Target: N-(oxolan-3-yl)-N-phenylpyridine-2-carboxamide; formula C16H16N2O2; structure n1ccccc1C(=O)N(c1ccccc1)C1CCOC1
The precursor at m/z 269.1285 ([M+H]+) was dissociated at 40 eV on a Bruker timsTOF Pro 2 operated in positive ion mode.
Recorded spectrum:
77.039 4 C6H5+
78.034 100 C5H4N+
96.045 2 C5H6NO+
104.050 5 C7H6N+
106.030 10 C6H4NO+
118.066 5 C8H8N+
131.074 3 C9H9N+
146.098 5 C10H12N+
181.077 23 C12H9N2+
